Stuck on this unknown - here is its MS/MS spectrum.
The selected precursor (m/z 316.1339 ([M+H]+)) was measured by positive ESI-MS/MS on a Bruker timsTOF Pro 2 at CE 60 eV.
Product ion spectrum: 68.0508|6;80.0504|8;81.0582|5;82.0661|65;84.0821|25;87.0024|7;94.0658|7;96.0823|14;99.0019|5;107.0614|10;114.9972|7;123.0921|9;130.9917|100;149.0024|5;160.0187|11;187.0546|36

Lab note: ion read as [M+H]+, so M = 316.1339 - 1.0073 = 315.1266 Da.
45 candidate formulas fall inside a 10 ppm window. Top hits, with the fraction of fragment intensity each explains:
C13H21N3O4S +4.3 ppm, 57%
C12H23ClFNO5 +5.5 ppm, 43%
C8H19F2N7O2S -7.2 ppm, 49%
C9H23FN5O2PS -8.8 ppm, 60%
Fragment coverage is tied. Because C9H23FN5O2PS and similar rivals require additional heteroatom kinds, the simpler C13H21N3O4S is chosen (+4.3 ppm; RDBE 5).
My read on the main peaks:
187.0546 C7H11N2O2S+, loss of C6H11NO2
130.9917 C3H3N2O2S+, loss of C10H19NO2
96.0823 C6H10N+, loss of C7H12N2O4S
84.0821 C5H10N+, loss of C8H12N2O4S; tetrahydropyridinium (piperidine type)
82.0661 C5H8N+, loss of C8H14N2O4S
Observed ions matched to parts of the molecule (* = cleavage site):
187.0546 *S(=O)(=O)c1cn(CC(C)C)cn1
130.9917 *n1cnc(S(*)(=O)=O)c1
84.0821 *C1CCN(*)CC1
82.0661 *C1CCN(*)CC1
Hit: 1-{[1-(2-methylpropyl)-1H-imidazol-4-yl]sulfonyl}piperidine-4-carboxylic acid, C13H21N3O4S, n1(CC(C)C)cnc(S(=O)(=O)N2CCC(C(=O)O)CC2)c1
